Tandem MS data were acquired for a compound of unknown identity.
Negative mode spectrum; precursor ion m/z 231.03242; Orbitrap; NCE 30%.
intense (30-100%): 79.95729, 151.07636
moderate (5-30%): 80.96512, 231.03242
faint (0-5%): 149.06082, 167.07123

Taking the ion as [M-H]-, the neutral mass is 231.03242 + 1.0073 = 232.0397 Da.
Q: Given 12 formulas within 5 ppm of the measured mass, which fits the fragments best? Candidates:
C6H10F2O7 +1.0 ppm, 0%
C7H14F2O2S2 -2.7 ppm, 2%
C9H12O5S -3.7 ppm, 100%
C9H12O5S explains m/z 151.07636 as C9H11O2-, a fragment for which C7H14F2O2S2 has no subformula.
Looks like C9H12O5S is the answer: fragments fit, -3.7 ppm, RDBE 4.
Annotated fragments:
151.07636 C9H11O2-, loss of sulfur trioxide (O3S)
80.96512 HO3S-, loss of C9H10O2
79.95729 O3S-, loss of C9H11O2; SO3 radical anion
Structure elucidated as Cc1cc(OS(=O)(=O)O)c(C)c(O)c1C; its formula is C9H12O5S.
